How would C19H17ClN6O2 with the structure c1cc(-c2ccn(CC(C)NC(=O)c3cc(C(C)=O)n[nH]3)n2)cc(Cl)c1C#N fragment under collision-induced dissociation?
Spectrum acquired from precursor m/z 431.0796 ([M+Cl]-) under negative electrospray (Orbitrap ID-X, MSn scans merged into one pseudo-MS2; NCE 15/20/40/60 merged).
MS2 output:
109.040 70 C5H5N2O-
139.030 29 C9H3N2-
162.067 26 C8H8N3O-
166.041 96 C10H4N3-
184.051 36
192.077 37 C9H10N3O2-
202.017 744 C10H5ClN3-
395.102 999 C19H16ClN6O2-
